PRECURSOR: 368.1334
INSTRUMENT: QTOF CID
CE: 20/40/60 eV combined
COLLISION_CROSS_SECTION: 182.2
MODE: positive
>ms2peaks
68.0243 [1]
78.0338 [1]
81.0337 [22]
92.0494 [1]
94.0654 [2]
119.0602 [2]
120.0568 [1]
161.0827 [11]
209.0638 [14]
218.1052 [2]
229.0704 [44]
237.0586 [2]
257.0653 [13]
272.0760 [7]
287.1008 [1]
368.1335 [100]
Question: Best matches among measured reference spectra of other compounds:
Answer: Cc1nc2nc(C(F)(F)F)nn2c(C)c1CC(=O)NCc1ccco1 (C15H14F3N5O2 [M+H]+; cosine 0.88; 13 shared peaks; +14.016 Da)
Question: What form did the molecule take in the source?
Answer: [M+H]+
Question: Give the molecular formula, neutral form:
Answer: C16H16F3N5O2
Question: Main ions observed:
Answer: 257.0653 C10H8F3N4O+; 229.0704 C9H8F3N4+; 209.0638 C9H7F2N4+; 161.0827 C8H9N4+; 81.0337 C5H5O+
Question: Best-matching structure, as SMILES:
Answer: Cc1nc2nc(C(F)(F)F)nn2c(C)c1CC(=O)N(C)Cc1ccco1
